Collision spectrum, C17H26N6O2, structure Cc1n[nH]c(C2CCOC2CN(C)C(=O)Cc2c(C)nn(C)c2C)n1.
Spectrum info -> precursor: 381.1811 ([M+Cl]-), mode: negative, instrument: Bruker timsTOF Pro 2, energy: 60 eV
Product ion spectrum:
abundant [>30%]: 122.0719 [C6H8N3-]	195.1244 [C9H15N4O-] | less abundant [5-30%]: 108.0564 [C5H6N3-]	110.0718 [C5H8N3-]	121.0640	134.0715 [C7H8N3-]	151.0976 [C7H11N4-]	165.1146 [C8H13N4-]	177.1151 [C9H13N4-]	196.1407 | low abundance [<5%]: 136.0842	149.1078	193.1110
